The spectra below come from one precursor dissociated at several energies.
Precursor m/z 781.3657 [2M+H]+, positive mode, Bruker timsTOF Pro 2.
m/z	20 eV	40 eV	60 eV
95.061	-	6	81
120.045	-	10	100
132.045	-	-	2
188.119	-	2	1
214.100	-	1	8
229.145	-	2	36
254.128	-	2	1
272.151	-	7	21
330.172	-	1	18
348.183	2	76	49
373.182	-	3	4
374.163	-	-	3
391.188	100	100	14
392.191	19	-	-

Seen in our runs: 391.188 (C21H23N6O2+) tops the low-energy scan, 120.045 (C7H6NO+) tops the high-energy scan.
fragments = 391.188 C21H23N6O2+, 348.183 C20H22N5O+, 330.172 C20H20N5+, 120.045 C7H6NO+, 95.061 C5H7N2+
formula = C21H22N6O2
name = 6-(4-{[(1-methyl-1H-imidazol-2-yl)methyl]amino}benzamido)-2,3-dihydro-1H-indole-1-carboxamide
smiles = Cn1ccnc1CNc1ccc(C(=O)Nc2ccc3c(c2)N(C(N)=O)CC3)cc1
